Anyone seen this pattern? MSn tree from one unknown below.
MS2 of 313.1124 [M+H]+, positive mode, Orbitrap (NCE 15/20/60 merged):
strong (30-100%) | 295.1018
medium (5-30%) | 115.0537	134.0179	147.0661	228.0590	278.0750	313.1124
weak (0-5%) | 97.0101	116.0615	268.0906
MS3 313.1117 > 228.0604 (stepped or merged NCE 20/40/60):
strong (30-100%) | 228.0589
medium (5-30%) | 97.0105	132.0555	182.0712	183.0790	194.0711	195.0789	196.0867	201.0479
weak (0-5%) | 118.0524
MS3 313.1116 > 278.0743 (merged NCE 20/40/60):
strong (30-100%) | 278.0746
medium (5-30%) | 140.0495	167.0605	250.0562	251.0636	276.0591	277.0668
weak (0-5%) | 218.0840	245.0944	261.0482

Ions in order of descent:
C16H17N4OS+ -(H5NO)-> C16H12N3S+
FORMULA: C16H16N4OS
SMILES: OC(CNc1ncnc2ncccc12)(c1cccs1)C1CC1
